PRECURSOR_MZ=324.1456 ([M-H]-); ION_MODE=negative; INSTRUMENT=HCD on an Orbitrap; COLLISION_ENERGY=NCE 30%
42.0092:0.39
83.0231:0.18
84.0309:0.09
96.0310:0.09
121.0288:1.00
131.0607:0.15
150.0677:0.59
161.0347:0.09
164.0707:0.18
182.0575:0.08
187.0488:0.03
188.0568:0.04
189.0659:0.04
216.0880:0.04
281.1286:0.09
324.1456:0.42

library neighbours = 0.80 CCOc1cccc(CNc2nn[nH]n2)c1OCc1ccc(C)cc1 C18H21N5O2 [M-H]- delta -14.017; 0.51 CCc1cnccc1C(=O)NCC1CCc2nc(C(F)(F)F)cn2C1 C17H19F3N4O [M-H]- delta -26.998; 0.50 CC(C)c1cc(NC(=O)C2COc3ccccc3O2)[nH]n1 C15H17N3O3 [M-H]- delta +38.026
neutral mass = 325.1539
formula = C17H19N5O2
fragments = 216.0880 C10H10N5O-, 188.0568 C8H6N5O-, 187.0488 C8H5N5O-, 164.0707 C9H10NO2-, 96.0310 C2H2N5-, 84.0309 CH2N5-, 83.0231 CHN5-
groups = benzene ring
smiles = CCOc1cccc(CNc2nn[nH]n2)c1OCc1ccccc1
